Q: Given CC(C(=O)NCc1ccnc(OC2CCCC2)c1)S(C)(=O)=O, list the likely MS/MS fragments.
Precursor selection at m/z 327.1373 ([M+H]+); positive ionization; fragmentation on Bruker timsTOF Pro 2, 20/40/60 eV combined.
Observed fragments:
TALL, over 30%: 123.056 [C6H7N2O+], 259.075 [C10H15N2O4S+]. MEDIUM, 5 to 30%: 105.045 [C6H5N2+], 122.060 [C7H8NO+], 125.071 [C6H9N2O+], 180.090 [C9H12N2O2+], 261.072. SHORT, up to 5%: 80.049 [C5H6N+], 96.045 [C5H6NO+], 108.045 [C6H6NO+], 150.055, 179.082 [C9H11N2O2+].
